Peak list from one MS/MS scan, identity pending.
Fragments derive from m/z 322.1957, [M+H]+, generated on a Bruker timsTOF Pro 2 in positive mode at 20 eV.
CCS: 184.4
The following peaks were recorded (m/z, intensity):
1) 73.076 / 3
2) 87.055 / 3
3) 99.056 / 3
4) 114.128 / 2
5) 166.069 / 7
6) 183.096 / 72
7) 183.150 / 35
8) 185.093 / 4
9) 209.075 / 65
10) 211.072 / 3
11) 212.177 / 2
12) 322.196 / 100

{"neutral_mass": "321.1875", "fragments": "209.075 C10H13N2OS+, 183.150 C10H19N2O+, 183.096 C9H15N2S+, 166.069 C9H12NS+, 99.056 C4H7N2O+", "formula": "C17H27N3OS", "smiles": "CC1CCC(NC(=O)NCCN2CCc3sccc3C2)CC1"}
